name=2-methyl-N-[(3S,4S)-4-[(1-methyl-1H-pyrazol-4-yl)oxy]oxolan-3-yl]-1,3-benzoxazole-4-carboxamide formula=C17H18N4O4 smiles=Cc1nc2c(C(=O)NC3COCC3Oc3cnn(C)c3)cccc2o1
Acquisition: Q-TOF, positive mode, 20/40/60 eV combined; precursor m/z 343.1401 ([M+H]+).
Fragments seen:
|| MZ || RA || ion ||
|| 91.0184 || 0.08 ||  ||
|| 106.0294 || 0.06 || C6H4NO+ ||
|| 132.0449 || 0.30 || C8H6NO+ ||
|| 159.0557 || 0.03 || C9H7N2O+ ||
|| 160.0399 || 1.00 || C9H6NO2+ ||
|| 167.0820 || 0.07 || C8H11N2O2+ ||
|| 325.1303 || 0.06 || C17H17N4O3+ ||
|| 343.1409 || 0.24 || C17H19N4O4+ ||
Ion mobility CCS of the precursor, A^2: 172.6
